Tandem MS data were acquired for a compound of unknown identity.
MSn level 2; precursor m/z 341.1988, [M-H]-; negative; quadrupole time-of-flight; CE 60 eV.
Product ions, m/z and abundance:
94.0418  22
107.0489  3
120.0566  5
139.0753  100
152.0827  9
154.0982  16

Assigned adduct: [M-H]-. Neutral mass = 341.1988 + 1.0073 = 342.2061 Da.
Of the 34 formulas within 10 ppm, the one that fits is C19H26N4O2 (+1.5 ppm, RDBE 9).
Going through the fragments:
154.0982 C7H12N3O-, loss of C12H13NO
152.0827 C7H10N3O-, loss of C12H15NO
120.0566 C6H6N3-, loss of C13H19NO2
94.0418 C4H4N3-, loss of C15H21NO2
Rough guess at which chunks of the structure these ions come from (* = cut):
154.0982 *Nc1cc(CCOC)nn1C
152.0827 *Nc1cc(CCOC)nn1C
120.0566 *CCc1cc(N*)n(C)n1
94.0418 *Nc1cc(*)nn1C
The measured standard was 3-[3-(2-methoxyethyl)-1-methyl-1H-pyrazol-5-yl]-1-[(2-methyl-2,3-dihydro-1H-inden-2-yl)methyl]urea (C19H26N4O2), SMILES COCCc1cc(NC(=O)NCC2(C)Cc3ccccc3C2)n(C)n1.
